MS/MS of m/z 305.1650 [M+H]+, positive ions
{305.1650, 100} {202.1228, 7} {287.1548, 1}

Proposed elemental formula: C20H20N2O. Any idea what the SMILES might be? Cc1c(C)n2c3c(cc(NC(=O)c4ccccc4)cc13)CCC2. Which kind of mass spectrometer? Orbitrap ID-X. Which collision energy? NCE 20%.
